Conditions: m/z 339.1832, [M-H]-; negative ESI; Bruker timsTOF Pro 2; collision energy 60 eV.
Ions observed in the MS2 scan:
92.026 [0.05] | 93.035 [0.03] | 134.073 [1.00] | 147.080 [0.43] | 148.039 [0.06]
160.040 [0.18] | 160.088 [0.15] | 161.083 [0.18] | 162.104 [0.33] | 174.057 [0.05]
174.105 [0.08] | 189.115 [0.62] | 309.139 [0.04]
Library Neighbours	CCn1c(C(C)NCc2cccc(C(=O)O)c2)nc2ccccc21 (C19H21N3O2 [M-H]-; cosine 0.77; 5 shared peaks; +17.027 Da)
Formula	C19H24N4O2
Precursor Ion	C19H23N4O2-
Fragments	189.115 C10H13N4-, 162.104 C9H12N3-, 161.083 C8H9N4-, 160.040 C9H6NO2-, 134.073 C7H8N3-
Smiles	CCOc1cccc(C(=O)N2CCC(c3n[nH]c(C4CC4)n3)CC2)c1
